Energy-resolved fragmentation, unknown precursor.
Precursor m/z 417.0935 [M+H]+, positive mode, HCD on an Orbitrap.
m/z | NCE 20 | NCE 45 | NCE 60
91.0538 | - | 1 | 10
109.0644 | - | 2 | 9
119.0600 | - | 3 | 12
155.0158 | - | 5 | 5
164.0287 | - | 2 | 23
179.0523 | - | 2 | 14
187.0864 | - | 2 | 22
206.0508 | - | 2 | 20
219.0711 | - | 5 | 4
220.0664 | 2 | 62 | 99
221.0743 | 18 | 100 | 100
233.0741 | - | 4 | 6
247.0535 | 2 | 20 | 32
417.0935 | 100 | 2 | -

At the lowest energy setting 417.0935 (C20H21N2O4S2+) is the base peak; at the highest, 221.0743 (C11H13N2OS+) is.
Question: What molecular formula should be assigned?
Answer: C20H20N2O4S2
Question: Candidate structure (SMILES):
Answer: COc1ccc(-c2nc(NC(=O)CS(=O)(=O)c3ccc(C)cc3)sc2C)cc1
